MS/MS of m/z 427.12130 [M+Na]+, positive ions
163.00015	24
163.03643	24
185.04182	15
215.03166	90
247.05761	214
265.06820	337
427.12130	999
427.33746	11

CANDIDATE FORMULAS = C17H24O11 (+0.5 ppm), C11H22F6N4O3S (+1.0 ppm), C27H17FN2O (-1.0 ppm), C16H22F2N4O4S (-2.2 ppm), C14H28Cl2FN4O2P (+2.4 ppm); 81 CHNOPSFCl formulas within 5 ppm
FORMULA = C17H24O11
FRAGMENTS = 265.06820 C11H14NaO6+, 247.05761 C11H12NaO5+, 215.03166 C10H8NaO4+
CLASS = Lipids and lipid-like molecules > Prenol lipids > Terpene glycosides
SMILES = COC(=O)C1=COC(OC2OC(CO)C(O)C(O)C2O)C2C(C)CC(=O)C12O
NAME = Hastatoside
REPORTED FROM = Verbena officinalis, Penstemon secundiflorus, Verbena hastata, Penstemon nitidus and 2 more
INSTRUMENT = Orbitrap ID-X, MSn scans merged into one pseudo-MS2
COLLISION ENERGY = stepped or merged NCE 20/40/45/60
